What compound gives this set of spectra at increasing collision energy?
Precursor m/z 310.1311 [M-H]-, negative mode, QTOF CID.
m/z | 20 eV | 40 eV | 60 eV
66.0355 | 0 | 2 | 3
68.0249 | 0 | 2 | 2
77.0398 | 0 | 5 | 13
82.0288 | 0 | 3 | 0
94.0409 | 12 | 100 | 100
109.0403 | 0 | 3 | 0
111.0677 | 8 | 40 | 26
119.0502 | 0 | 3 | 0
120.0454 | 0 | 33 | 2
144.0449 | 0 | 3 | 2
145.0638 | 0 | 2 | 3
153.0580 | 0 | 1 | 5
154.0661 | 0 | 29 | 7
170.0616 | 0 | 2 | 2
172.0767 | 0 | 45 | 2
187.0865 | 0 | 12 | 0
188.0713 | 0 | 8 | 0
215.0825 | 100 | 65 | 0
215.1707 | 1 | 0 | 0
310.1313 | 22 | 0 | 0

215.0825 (C12H11N2O2-) rules the low-energy spectrum, and 94.0409 (C4H4N3-) rules the high-energy one.
FRAGMENTS: 215.0825 C12H11N2O2-; 187.0865 C11H11N2O-; 172.0767 C11H10NO-; 154.0661 C11H8N-; 111.0677 C4H7N4-; 94.0409 C4H4N3-; 77.0398 C6H5-
FORMULA: C16H17N5O2
SMILES: CC(NC(=O)CCc1ncc(-c2ccccc2)o1)c1nc[nH]n1
